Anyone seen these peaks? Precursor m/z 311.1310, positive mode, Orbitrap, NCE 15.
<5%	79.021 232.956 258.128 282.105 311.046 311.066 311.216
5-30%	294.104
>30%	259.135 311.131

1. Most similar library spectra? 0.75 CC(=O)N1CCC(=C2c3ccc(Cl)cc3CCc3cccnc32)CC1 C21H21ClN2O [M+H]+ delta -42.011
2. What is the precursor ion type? [M+H]+
3. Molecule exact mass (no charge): 310.1237
4. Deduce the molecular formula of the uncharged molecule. C19H19ClN2
5. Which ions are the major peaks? 294.104 C19H17ClN+, 282.105 C18H17ClN+, 259.135 C19H17N+
6. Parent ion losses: H3N (ammonia) to 294.104
7. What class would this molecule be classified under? Organoheterocyclic compounds > Benzocycloheptapyridines
8. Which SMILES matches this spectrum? c1ccc2c(n1)C(=C1CCNCC1)c1ccc(Cl)cc1CC2
9. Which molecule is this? Desloratadine
